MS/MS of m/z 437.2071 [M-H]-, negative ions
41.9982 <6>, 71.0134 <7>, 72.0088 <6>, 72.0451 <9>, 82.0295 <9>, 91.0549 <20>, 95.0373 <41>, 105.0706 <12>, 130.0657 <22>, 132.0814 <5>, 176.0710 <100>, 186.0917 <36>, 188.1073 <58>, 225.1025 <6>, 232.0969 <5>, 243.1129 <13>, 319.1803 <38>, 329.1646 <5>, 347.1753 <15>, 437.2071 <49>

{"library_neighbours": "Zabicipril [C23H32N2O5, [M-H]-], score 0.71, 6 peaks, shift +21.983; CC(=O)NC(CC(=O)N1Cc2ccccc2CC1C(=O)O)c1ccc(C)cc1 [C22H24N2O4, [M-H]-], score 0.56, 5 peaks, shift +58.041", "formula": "C25H30N2O5", "class": "Organic acids and derivatives > Carboxylic acids and derivatives > Amino acids, peptides, and analogues", "smiles": "CCOC(=O)C(CCc1ccccc1)NC(C)C(=O)N1Cc2ccccc2CC1C(=O)O", "name": "quinapril", "instrument": "Orbitrap ID-X, MSn scans merged into one pseudo-MS2", "collision_energy": "NCE 20/30/40/60 merged"}
